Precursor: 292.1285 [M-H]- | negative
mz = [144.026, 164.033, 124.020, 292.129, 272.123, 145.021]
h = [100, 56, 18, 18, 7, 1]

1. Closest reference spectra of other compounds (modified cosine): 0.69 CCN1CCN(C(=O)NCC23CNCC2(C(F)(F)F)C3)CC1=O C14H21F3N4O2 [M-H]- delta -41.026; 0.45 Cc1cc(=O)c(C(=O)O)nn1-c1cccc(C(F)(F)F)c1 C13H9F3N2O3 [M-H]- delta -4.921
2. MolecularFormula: C12H18F3N3O2
3. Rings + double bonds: 4
4. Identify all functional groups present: lactam; urea; trifluoromethyl; prenyl
5. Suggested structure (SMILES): CC(C)=CCNC(=O)NC1CC(=O)N(CC(F)(F)F)C1
6. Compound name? 3-(3-methylbut-2-en-1-yl)-1-[5-oxo-1-(2,2,2-trifluoroethyl)pyrrolidin-3-yl]urea
7. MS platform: Bruker timsTOF Pro 2
8. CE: 20 eV
9. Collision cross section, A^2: 169.2
